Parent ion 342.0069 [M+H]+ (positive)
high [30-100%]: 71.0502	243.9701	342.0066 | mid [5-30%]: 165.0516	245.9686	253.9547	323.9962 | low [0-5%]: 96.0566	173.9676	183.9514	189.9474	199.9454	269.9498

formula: C10H11BrF3N3O2
neutral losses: H2O (water) to 323.9962
smiles: O=C(Nc1nn(CC(F)(F)F)cc1Br)C1CCCO1
name: N-[4-bromo-1-(2,2,2-trifluoroethyl)-1H-pyrazol-3-yl]oxolane-2-carboxamide
instrument: Bruker timsTOF Pro 2
collision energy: stepped 20/40/60 eV
ccs: 159.8
